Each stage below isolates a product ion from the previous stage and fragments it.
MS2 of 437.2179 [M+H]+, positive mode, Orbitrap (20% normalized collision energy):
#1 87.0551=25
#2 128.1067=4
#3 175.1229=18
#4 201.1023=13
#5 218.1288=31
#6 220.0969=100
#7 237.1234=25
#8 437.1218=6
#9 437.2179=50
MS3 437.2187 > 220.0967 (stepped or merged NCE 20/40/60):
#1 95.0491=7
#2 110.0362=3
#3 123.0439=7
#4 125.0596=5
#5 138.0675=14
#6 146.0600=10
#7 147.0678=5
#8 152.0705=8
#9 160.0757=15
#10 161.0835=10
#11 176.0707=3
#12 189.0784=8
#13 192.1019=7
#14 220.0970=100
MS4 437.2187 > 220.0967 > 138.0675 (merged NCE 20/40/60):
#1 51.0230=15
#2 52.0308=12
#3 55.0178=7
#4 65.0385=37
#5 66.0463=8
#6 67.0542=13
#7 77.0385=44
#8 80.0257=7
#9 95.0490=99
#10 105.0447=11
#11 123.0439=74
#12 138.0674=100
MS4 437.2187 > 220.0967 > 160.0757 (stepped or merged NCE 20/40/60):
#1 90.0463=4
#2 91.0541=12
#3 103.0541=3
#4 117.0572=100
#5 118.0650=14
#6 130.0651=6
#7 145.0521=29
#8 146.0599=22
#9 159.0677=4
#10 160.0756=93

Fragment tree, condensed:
C24H29N4O4+ -(C12H15N3O)-> C12H14NO3+ -(C4H4NO)-> C8H10O2+
C24H29N4O4+ -(C12H15N3O)-> C12H14NO3+ -(C2H4O2)-> C10H10NO+
{"formula": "C24H28N4O4", "smiles": "COc1ccc(N2CC(NC(=O)NCCn3c(C)cc4ccccc43)CC2=O)cc1OC"}
